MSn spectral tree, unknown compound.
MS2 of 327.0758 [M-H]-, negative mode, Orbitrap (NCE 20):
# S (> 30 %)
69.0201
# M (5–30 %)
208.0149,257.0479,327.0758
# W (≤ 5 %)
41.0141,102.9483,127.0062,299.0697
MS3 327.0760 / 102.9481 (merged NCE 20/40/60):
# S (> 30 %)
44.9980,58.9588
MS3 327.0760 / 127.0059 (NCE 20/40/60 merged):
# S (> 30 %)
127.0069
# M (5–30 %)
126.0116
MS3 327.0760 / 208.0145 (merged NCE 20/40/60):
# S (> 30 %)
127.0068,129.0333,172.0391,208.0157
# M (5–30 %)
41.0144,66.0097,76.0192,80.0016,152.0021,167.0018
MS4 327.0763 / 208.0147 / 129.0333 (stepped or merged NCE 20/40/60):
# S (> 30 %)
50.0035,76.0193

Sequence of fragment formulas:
C15H12ClN6O-, minus C10H8N4O gives C5H4ClN2-
Which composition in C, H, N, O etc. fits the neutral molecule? C15H13ClN6O. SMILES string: O=C(Nc1ccc(Cl)cn1)C(Cc1ccccc1)n1cnnn1.
